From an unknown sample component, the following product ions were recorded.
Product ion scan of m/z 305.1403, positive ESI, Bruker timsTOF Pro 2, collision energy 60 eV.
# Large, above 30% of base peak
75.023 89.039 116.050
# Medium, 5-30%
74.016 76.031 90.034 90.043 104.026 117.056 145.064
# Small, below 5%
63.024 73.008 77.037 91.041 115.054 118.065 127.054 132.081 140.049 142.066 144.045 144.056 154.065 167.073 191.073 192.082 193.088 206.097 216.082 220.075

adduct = [M+H]+
formula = C18H16N4O
smiles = Cc1cccc2c1CCN2C(=O)c1cccc(-n2ccnn2)c1
